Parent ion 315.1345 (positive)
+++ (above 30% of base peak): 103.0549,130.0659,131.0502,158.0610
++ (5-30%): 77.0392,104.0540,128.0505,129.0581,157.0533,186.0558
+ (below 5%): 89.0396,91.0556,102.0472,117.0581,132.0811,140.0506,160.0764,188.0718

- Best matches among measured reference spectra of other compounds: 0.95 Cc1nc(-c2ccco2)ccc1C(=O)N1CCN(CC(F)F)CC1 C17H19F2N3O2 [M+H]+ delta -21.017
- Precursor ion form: [M+H]+
- Neutral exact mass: 314.1267
- Neutral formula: C17H18N2O4
- Any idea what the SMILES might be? Cc1nc(-c2ccco2)ccc1C(=O)N1CCCC(C(=O)O)C1
- Instrument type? Bruker timsTOF Pro 2
- Collision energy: 60 eV
- Collision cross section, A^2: 172.3
